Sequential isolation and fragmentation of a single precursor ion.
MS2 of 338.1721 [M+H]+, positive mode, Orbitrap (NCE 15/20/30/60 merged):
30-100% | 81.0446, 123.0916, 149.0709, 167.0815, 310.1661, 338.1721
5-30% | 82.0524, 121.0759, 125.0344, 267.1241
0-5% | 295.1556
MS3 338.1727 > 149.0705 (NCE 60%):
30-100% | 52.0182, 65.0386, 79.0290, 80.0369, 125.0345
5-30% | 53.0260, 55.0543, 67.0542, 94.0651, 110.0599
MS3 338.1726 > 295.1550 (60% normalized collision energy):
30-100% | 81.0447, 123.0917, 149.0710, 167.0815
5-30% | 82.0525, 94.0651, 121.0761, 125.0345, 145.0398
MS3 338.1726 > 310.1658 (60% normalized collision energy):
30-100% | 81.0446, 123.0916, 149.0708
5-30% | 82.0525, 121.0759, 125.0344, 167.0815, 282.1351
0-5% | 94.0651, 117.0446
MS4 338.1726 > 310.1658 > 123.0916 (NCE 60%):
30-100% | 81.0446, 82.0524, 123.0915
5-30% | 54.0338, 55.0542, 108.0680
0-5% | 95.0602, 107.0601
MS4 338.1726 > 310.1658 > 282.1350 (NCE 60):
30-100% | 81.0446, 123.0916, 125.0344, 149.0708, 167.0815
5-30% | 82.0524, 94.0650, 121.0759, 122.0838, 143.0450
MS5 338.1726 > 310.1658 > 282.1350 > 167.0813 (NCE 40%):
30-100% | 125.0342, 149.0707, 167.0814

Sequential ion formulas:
C17H20N7O+ -(C9H11N5)-> C8H9N2O+
C17H20N7O+ -(N2)-> C17H20N5O+ -(C10H9N3O)-> C7H11N2+
C17H20N7O+ -(N2)-> C17H20N5O+ -(C2H4)-> C15H16N5O+
formula: C17H19N7O
smiles: CCn1nnnc1-c1cccc(NC(=O)c2cnc3n2CCCC3)c1
